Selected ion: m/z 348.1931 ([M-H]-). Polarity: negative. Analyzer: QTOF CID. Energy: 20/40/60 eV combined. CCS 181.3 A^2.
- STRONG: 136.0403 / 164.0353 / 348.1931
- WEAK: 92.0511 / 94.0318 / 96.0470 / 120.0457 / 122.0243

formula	C18H27N3O4
smiles	Cc1cc(O)cc(=O)n1CC(=O)N1CCCC(CN2CCOCC2)C1
name	4-hydroxy-6-methyl-1-{2-[(3R)-3-[(morpholin-4-yl)methyl]piperidin-1-yl]-2-oxoethyl}-1,2-dihydropyridin-2-one
